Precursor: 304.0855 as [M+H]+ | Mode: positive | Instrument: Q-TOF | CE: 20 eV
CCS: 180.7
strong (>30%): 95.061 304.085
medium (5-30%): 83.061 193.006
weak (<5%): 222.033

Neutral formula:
C15H14ClN3O2
Identify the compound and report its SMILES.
Cc1c(C(=O)NCc2cnn(C)c2)oc2ccc(Cl)cc12
